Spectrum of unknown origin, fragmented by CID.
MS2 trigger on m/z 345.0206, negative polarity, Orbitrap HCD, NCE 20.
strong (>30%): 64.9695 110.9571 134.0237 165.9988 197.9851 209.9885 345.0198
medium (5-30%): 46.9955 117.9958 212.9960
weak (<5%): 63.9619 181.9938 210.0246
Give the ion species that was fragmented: [M-H]-. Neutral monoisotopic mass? 346.0293. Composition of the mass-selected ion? C12H13N2O6S2-. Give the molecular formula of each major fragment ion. 209.9885 C5H8NO4S2-; 165.9988 C4H8NO2S2-; 64.9695 HO2S-. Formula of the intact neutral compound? C12H14N2O6S2. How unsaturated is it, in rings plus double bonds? 7. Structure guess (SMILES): CSCCC(NS(=O)(=O)c1ccc2[nH]c(=O)oc2c1)C(=O)O.
